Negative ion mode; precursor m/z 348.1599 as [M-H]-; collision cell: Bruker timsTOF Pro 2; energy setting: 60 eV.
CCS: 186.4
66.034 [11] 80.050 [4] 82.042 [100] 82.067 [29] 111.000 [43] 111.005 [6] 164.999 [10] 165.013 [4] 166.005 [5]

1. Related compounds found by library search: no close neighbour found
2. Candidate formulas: C9H26Cl2FN9 (-0.1 ppm), C17H24ClN5O (+0.7 ppm), C16H25F2NO5 (-8.3 ppm); 48 CHNOPSFCl formulas within 10 ppm
3. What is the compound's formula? C17H24ClN5O
4. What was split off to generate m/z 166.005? C9H18N4
5. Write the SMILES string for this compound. CC(C)CC(NC(=O)N(C)Cc1ncnn1C)c1ccc(Cl)cc1
